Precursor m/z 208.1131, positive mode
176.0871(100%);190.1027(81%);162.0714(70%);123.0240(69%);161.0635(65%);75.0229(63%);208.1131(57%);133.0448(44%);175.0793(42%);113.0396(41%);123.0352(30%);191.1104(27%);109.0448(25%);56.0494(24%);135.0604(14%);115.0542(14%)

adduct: [M+H]+
neutral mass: 207.1059
formula: C12H14FNO
groups: benzene ring; aryl fluoride
smiles: CCC(=NO)C(C)=Cc1ccc(F)cc1
instrument: Orbitrap ID-X, MSn scans merged into one pseudo-MS2
collision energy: NCE 20/30/40/60 merged
